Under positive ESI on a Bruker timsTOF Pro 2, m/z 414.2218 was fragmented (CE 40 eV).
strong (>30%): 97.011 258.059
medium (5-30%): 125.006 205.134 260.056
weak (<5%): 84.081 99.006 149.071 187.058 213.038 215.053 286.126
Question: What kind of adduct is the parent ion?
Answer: [M+H]+
Question: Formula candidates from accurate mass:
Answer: C23H31N3O2S (+2.0 ppm), C18H31F4N3OS (+5.1 ppm), C14H31N5O9 (+5.7 ppm); 80 CHNOPSFCl formulas within 10 ppm
Question: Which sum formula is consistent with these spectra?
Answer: C23H31N3O2S
Question: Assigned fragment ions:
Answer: 258.059 C14H12NO2S+, 205.134 C12H17N2O+, 125.006 C6H5OS+, 97.011 C5H5S+
Question: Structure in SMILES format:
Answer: CCC(C)NC(=O)c1cccc(CNC(=O)c2ccc(CN3CCCCC3)s2)c1
